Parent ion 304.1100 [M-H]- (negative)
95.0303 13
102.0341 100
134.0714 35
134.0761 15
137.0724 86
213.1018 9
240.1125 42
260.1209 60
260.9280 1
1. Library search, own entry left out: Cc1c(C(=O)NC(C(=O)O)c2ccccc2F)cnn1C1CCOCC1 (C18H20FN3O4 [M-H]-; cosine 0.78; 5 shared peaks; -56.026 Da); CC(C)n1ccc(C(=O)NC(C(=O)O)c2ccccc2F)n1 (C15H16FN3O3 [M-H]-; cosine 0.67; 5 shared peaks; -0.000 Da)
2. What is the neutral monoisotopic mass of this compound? 305.1176
3. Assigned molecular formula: C15H16FN3O3
4. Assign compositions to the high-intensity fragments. 260.1209 C14H15FN3O-; 240.1125 C14H14N3O-; 137.0724 C7H9N2O-; 134.0714 C7H8N3-; 102.0341 C7H4N-; 95.0303 C6H4F-
5. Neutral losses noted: CO2 (carbon dioxide) to 260.1209
6. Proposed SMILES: Cc1nn(C)c(C)c1C(=O)NC(C(=O)O)c1ccccc1F
7. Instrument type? Bruker timsTOF Pro 2
8. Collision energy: 20 eV
9. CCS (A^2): 245.3
